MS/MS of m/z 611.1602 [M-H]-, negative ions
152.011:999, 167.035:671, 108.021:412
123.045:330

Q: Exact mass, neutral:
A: 612.1690
Q: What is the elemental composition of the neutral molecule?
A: C27H32O16
Q: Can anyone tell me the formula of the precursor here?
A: C27H31O16-
Q: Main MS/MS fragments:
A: 167.035 C8H7O4-, 152.011 C7H4O4-, 123.045 C7H7O2-, 108.021 C6H4O2-
Q: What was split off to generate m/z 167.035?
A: C19H24O12
Q: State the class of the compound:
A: Phenylpropanoids and polyketides > Tannins > Hydrolyzable tannins
Q: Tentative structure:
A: COc1cc(C(=O)OCC2(O)COC(OC3C(Oc4ccc(C(=O)O)cc4OC)OC(CO)C(O)C3O)C2O)ccc1O
Q: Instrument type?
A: Orbitrap ID-X
Q: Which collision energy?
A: 60% (normalized)
